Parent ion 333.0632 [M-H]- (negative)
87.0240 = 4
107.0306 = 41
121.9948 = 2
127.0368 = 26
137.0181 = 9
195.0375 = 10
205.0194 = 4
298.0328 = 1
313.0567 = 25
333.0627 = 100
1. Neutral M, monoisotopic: 334.0700
2. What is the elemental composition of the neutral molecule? C15H12F2N4OS
3. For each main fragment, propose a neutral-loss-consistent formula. 313.0567 C15H10FN4OS-; 205.0194 C8H5N4OS-; 127.0368 C7H5F2-; 107.0306 C7H4F-; 87.0240 C7H3-
4. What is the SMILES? Cc1cc(F)c(C(=O)Nc2nc(-c3cnn(C)c3)cs2)cc1F
5. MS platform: Bruker timsTOF Pro 2
6. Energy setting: stepped 20/40/60 eV
7. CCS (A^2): 181.2
